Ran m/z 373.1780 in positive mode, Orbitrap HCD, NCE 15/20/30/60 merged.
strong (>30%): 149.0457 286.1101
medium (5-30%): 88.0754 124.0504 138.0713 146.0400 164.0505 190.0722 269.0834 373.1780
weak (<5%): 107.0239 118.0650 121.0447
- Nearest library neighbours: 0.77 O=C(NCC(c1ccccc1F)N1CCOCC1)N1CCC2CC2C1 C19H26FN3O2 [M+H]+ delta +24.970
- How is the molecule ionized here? [M+H]+
- Give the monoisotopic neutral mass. 372.1710
- Anyone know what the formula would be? C18H21FN6O2
- Annotate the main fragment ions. 286.1101 C14H13FN5O+; 149.0457 C6H5N4O+; 88.0754 C4H10NO+
- Elucidated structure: Cn1ncc2c(=O)[nH]c(NCC(c3ccc(F)cc3)N3CCOCC3)nc21
